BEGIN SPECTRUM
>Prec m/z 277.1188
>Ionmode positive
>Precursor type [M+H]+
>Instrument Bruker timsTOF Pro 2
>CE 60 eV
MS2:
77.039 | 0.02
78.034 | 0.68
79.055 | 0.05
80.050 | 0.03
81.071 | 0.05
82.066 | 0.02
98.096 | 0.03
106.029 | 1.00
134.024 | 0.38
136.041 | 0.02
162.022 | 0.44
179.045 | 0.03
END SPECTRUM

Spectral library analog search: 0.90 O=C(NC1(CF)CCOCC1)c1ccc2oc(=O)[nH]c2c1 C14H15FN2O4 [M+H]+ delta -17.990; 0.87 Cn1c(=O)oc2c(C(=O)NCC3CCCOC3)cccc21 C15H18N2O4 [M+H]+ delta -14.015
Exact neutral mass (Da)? 276.1110
What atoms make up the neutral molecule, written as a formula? C14H16N2O4
Neutral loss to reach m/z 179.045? C6H10O
Annotated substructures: amide, benzene ring
Q: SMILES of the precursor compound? CC1(C)OCCC1NC(=O)c1ccc2oc(=O)[nH]c2c1
